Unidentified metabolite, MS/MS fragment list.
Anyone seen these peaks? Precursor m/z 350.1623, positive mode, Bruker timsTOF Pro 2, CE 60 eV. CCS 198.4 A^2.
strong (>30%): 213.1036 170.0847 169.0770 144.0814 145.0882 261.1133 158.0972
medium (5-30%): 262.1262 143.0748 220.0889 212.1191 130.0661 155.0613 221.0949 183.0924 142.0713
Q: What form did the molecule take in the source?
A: [M+H]+
Q: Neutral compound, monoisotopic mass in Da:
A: 349.1539
Q: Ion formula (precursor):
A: C19H20N5O2+
Q: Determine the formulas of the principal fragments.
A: 213.1036 C13H13N2O+; 170.0847 C11H10N2+; 169.0770 C11H9N2+
Q: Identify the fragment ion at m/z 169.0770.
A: C11H9N2+
Q: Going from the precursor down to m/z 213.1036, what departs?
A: C6H7N3O
Q: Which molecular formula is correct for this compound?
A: C19H19N5O2
Q: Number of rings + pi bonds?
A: 13
Q: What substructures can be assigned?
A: amide; benzene ring; pyridine; pyrazole
Q: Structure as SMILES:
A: Cc1cc(C)cc(-n2nc(C(=O)Nc3ccc(C(N)=O)nc3)cc2C)c1
